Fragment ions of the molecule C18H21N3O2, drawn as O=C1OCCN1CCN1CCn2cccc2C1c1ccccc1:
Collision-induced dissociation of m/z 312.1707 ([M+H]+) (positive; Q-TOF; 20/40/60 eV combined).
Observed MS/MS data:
312.1713 <999> 225.1397 <965> 182.0974 <350> 114.0557 <346> 91.0548 <339> 134.0847 <321> 121.0769 <188> 208.1129 <123> 221.1172 <102> 119.0613 <87> 156.0819 <79> 94.0657 <66> 133.0772 <61> 157.0967 <60> 170.0972 <53> 167.0741 <45>
